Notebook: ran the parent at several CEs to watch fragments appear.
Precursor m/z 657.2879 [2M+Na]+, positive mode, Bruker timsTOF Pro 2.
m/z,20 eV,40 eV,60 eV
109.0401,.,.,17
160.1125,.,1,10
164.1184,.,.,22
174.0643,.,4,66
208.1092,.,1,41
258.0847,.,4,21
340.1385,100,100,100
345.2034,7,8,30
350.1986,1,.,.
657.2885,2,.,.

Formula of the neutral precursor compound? C15H19N5O3
What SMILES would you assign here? CC1OCCN(C(=O)c2cn(C)cn2)C1c1nc(C2CC2)no1
